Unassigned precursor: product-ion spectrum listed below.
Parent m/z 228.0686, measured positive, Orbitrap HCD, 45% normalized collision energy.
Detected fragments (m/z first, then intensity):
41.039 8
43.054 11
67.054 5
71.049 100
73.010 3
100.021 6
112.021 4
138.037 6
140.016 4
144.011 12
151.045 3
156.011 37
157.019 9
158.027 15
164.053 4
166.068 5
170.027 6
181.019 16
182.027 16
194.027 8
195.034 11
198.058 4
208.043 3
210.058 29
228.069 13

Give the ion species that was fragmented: [M+H]+
Mass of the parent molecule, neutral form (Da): 227.0616
Formula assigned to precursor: C10H14NO3S+
Label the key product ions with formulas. 210.058 C10H12NO2S+, 182.027 C8H8NO2S+, 181.019 C8H7NO2S+, 156.011 C6H6NO2S+, 71.049 C4H7O+
Peak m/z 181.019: C8H7NO2S+
Which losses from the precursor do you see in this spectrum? H2O (water) to 210.058
Predicted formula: C10H13NO3S
Count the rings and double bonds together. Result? 5
Detected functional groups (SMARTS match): carboxylic acid, thiazole
Structure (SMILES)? Cc1nc(C2CCCOC2)sc1C(=O)O
